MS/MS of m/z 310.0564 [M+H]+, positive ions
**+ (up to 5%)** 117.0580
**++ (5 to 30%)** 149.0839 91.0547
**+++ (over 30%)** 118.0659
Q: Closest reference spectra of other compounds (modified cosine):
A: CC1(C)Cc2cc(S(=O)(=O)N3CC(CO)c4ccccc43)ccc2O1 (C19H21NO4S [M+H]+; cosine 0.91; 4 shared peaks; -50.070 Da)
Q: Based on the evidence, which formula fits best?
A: C14H15NO3S2
Q: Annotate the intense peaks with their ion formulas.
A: 149.0839 C9H11NO+; 118.0659 C8H8N+; 91.0547 C7H7+
Q: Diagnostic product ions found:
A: 91.0547 = benzyl/tropylium
Q: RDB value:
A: 8
Q: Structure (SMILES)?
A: Cc1ccc(S(=O)(=O)N2c3ccccc3CC2CO)s1
Q: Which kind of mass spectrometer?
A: Bruker timsTOF Pro 2
Q: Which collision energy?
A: 20/40/60 eV combined
Q: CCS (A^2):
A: 158.7
